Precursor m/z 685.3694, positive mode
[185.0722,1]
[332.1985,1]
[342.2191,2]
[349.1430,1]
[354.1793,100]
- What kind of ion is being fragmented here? [2M+Na]+
- Calculate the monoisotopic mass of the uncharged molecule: 331.1896
- Elemental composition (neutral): C18H25N3O3
- Top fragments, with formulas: 354.1793 C18H25N3NaO3+
- Any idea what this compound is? 3-{2-[(4S)-4-tert-butyl-2,5-dioxoimidazolidin-1-yl]ethyl}-N,N-dimethylbenzamide
- Structure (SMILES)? CN(C)C(=O)c1cccc(CCN2C(=O)NC(C(C)(C)C)C2=O)c1
- MS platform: Bruker timsTOF Pro 2
- CE: 40 eV
- Collision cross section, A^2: 257.2
